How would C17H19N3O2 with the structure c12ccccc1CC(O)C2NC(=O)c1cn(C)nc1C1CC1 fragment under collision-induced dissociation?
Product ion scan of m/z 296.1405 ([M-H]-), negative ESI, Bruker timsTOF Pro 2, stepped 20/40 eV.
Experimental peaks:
STRONG [> 30 %]: [268.146 [C16H18N3O-], 296.143 [C17H18N3O2-]]
MEDIUM [5–30 %]: [146.060 [C9H8NO-], 164.082 [C8H10N3O-], 278.129 [C17H16N3O-]]
WEAK [≤ 5 %]: [204.079 [C10H10N3O2-]]
CCS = 177.9
